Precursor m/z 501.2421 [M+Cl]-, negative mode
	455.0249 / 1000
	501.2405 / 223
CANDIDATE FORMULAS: C30H34N4O (-1.2 ppm), C23H31FN10 (+2.1 ppm), C27H43FOS2 (-2.7 ppm), C23H39N4O4P (+3.9 ppm); 50 CHNOPSFCl formulas within 5 ppm
FORMULA: C30H34N4O
INSTRUMENT: Orbitrap ID-X
COLLISION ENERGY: NCE 15
